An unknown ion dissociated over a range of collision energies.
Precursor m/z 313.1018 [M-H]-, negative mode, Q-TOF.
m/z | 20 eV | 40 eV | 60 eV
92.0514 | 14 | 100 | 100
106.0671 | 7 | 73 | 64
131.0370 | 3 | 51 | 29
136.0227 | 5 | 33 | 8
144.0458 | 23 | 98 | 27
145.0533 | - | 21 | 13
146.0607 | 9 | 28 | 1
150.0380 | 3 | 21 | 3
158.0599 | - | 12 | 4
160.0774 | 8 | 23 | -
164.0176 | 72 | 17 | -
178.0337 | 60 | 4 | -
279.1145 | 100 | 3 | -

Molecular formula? C17H18N2O2S
Structure, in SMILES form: c1cc(NC(=O)CSCC(=O)Nc2ccccc2)ccc1C
State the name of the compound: N-(4-methylphenyl)-2-{[(phenylcarbamoyl)methyl]sulfanyl}acetamide
